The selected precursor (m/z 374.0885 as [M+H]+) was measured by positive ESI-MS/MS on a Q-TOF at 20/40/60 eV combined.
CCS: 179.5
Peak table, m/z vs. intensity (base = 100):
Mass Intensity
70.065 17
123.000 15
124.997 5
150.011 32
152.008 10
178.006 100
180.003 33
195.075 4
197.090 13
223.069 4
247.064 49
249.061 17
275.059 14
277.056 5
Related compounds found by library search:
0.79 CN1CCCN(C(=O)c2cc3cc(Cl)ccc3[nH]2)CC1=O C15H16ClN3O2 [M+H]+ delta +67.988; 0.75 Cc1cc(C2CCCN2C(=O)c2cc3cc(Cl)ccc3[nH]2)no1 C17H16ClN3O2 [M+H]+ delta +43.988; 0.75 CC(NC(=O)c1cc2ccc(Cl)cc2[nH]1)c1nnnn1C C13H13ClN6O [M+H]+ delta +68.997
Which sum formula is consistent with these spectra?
C16H15ClF3N3O2
What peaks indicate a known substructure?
70.065 = pyrrolinium (proline/pyrrolidine immonium)
Predicted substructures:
amide, benzene ring, indole, pyrrolidine, trifluoromethyl, aryl chloride
Please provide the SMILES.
C(F)(F)(F)CNC(=O)C1CCCN1C(=O)c1[nH]c2ccccc2c1Cl
